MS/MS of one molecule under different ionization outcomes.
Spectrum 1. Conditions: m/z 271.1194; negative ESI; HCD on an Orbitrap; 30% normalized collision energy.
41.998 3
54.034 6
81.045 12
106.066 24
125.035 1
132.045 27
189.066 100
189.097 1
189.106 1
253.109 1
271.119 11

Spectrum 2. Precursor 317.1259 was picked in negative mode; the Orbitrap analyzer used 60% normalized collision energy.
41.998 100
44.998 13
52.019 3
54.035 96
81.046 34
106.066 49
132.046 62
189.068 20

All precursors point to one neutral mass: 272.1267 from 271.1194 as [M-H]-, 272.1277 from 317.1259 as [M+HCOO]-.
1. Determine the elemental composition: C14H16N4O2
2. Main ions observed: from the [M+HCOO]- precursor, 189.068 C10H9N2O2-, 132.046 C8H6NO-, 106.066 C7H8N-, 81.046 C4H5N2-, 41.998 CNO-
3. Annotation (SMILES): CNC(=O)c1ccc(C)c(NC(=O)c2ccnn2C)c1
4. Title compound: 1-methyl-N-[2-methyl-5-(methylcarbamoyl)phenyl]-1H-pyrazole-5-carboxamide
